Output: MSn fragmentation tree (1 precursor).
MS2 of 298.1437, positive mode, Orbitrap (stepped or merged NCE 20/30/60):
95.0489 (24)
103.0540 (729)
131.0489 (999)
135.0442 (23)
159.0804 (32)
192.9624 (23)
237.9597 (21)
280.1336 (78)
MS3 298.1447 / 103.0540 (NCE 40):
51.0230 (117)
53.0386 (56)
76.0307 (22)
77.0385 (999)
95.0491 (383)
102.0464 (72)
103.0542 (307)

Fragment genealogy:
C18H20NO3+, minus C10H13NO3 gives C8H7+
- Ionized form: [M+H]+
- Anyone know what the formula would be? C18H19NO3
- Is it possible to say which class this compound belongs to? Phenylpropanoids and polyketides > Cinnamic acids and derivatives > Cinnamic acid amides
- What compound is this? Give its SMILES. COc1ccc(C(O)CNC(=O)C=Cc2ccccc2)cc1
- Structure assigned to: (-)-aegeline
